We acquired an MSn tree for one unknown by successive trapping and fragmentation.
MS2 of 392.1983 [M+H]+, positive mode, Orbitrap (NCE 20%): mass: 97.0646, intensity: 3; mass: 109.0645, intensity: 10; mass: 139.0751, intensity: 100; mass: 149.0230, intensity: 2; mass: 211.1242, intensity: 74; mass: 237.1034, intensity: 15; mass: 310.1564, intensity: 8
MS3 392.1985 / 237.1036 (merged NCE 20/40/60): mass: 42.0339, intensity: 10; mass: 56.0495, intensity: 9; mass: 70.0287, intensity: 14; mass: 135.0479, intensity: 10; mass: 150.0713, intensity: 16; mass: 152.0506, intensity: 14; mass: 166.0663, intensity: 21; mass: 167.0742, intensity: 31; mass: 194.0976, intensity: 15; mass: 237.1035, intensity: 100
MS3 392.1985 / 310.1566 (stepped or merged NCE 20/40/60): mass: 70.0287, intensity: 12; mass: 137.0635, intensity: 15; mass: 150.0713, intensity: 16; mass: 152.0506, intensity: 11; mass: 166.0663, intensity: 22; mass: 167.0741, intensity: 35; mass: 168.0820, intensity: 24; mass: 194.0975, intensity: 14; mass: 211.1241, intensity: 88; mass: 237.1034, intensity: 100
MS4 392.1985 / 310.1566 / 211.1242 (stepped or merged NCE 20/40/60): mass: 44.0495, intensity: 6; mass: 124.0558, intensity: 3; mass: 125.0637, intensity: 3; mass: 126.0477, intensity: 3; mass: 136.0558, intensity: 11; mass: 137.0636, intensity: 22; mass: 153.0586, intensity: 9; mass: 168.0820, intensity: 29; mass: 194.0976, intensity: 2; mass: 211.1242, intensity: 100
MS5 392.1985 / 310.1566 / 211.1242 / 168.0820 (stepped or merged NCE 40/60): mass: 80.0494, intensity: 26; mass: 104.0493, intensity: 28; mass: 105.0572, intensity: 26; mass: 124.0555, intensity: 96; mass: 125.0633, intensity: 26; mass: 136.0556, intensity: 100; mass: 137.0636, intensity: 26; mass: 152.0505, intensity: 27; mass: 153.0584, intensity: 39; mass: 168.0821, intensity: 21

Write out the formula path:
C20H27FN3O4+, minus C8H13NO2 gives C12H14FN2O2+
C20H27FN3O4+, minus C5H6O gives C15H21FN3O3+, minus C4H5NO2 gives C11H16FN2O+, minus C2H5N gives C9H11FNO+
FORMULA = C20H26FN3O4
SMILES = COCC(NC(=O)N1CCN(c2ccc(F)c(OC)c2)CC1)c1ccc(C)o1
